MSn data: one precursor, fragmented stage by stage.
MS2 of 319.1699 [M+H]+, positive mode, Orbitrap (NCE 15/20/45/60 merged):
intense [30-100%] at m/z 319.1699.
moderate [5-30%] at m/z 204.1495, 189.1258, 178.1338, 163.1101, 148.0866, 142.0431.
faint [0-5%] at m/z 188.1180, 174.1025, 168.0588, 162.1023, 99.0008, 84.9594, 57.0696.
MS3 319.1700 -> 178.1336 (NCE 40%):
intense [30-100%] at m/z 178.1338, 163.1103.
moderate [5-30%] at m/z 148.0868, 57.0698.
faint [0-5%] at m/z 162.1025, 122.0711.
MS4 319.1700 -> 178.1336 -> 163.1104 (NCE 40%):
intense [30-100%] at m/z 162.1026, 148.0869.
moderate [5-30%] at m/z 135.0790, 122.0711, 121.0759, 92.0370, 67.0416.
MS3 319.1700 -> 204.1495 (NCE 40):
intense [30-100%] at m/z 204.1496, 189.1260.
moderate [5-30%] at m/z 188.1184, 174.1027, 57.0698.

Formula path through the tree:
C15H23N6S+ -(C5H7N3S)-> C10H16N3+ -(CH3)-> C9H13N3+
C15H23N6S+ -(C3H5N3S)-> C12H18N3+
{"formula": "C15H22N6S", "smiles": "Cc1nnc(N2CCN(c3ccc(C(C)(C)C)nn3)CC2)s1"}
